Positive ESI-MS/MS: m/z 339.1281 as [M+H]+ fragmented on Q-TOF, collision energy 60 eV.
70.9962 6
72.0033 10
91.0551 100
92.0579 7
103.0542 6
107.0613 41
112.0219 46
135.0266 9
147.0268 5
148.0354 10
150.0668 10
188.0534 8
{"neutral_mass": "338.1201", "formula": "C18H18N4OS", "precursor_ion": "C18H19N4OS+", "smiles": "Cc1nccc(CNC(=O)c2sc(Cc3ccccc3)nc2C)n1"}
